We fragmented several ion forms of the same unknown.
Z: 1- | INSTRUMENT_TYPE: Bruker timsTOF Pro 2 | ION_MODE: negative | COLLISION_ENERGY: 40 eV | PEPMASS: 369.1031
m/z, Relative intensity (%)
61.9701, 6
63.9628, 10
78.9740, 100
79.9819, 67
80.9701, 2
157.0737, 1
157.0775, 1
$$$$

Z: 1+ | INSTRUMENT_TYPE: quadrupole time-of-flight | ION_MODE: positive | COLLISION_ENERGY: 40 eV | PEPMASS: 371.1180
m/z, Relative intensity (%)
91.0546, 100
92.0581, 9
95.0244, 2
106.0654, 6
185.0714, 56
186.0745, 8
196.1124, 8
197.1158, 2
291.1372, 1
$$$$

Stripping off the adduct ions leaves 370.1104 from 369.1031 as [M-H]-, 370.1107 from 371.1180 as [M+H]+.
{"formula": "C18H18N4O3S", "fragments": "from the [M+H]+ precursor, 185.0714 C11H9N2O+; 106.0654 C7H8N+; 91.0546 C7H7+", "smiles": "NS(=O)(=O)Cc1ccc(NC(=O)c2cnn(Cc3ccccc3)c2)cc1"}
